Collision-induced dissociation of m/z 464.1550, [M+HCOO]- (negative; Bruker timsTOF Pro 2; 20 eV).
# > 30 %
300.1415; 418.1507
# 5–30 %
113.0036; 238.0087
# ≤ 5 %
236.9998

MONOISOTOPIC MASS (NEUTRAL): 419.1567. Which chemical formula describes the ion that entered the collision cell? C23H27FNO6S-. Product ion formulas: 418.1507 C22H25FNO4S-; 300.1415 C18H19FNO2-. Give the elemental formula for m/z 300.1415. C18H19FNO2-. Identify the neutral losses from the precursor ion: CH2O2 (formic acid from the adduct) to 418.1507. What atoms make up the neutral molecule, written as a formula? C22H26FNO4S. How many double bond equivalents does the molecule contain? 10. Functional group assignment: amide; sulfone; benzene ring; aryl fluoride. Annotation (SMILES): CCc1ccc(OC(C)C(=O)N(Cc2ccccc2F)C2CCS(=O)(=O)C2)cc1.
